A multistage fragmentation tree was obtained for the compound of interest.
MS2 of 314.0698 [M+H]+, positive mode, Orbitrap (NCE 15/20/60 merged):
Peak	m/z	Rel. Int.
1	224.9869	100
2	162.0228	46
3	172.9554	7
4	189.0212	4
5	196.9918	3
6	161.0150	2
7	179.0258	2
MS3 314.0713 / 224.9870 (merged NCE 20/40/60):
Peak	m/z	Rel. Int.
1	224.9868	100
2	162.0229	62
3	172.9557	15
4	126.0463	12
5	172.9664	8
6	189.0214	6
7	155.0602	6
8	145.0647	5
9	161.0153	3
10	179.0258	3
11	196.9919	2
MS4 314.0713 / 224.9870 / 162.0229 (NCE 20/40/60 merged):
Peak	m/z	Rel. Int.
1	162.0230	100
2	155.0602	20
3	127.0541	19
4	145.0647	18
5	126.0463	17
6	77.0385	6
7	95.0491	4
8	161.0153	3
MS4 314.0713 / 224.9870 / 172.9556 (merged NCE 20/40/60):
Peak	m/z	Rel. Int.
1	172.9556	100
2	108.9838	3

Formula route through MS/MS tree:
C15H18Cl2NO2+, minus C4H11NO gives C11H7Cl2O+, minus CClO gives C10H7Cl+
C15H18Cl2NO2+, minus C4H11NO gives C11H7Cl2O+, minus C4H4 gives C7H3Cl2O+
Suggest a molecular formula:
C15H17Cl2NO2
Deduced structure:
CC(C)(CO)NCc1ccc(-c2ccc(Cl)cc2Cl)o1
Record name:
2-({[5-(2,4-dichlorophenyl)furan-2-yl]methyl}amino)-2-methylpropan-1-ol
